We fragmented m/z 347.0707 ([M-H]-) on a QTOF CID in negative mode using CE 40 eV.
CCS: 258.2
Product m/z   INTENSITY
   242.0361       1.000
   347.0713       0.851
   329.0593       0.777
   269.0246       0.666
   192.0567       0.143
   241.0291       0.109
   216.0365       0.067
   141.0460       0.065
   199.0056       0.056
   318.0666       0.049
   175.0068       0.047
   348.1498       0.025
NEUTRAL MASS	348.0778
FORMULA	C19H13ClN4O
NEUTRAL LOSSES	H2O (water) to 329.0593, C6H6 (benzene) to 269.0246
SMILES	n12cccnc1nc(-c1ccc(Cl)cc1)c2NC(=O)c1ccccc1
